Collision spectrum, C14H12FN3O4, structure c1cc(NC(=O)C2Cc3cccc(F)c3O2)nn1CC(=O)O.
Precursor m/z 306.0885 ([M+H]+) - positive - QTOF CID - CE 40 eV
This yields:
Dominant [30-100%] | 96.056 109.046 [C7H6F+] 122.036
Intermediate [5-30%] | 137.040 [C8H6FO+] 142.062 152.046 165.035 [C9H6FO2+] 168.041 242.073 [C13H9FN3O+] 260.084 [C13H11FN3O2+]
Minor [0-5%] | 218.073 [C11H9FN3O+] 232.089 [C12H11FN3O+]
